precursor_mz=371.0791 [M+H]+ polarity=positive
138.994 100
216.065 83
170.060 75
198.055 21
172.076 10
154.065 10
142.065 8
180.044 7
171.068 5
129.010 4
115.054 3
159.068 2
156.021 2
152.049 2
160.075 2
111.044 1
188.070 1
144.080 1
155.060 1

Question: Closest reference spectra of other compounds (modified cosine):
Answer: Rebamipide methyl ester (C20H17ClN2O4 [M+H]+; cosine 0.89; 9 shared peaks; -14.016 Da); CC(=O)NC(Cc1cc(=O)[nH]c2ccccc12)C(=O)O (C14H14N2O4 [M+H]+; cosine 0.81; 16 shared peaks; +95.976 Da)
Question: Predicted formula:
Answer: C19H15ClN2O4
Question: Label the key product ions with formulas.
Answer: 216.065 C12H10NO3+, 170.060 C11H8NO+, 138.994 C7H4ClO+
Question: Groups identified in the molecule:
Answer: carboxylic acid; amide; benzene ring; pyridine; aryl chloride
Question: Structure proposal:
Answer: O=C(NC(Cc1cc(=O)[nH]c2ccccc12)C(=O)O)c1ccccc1Cl
Question: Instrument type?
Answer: Orbitrap ID-X
Question: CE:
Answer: NCE 60%
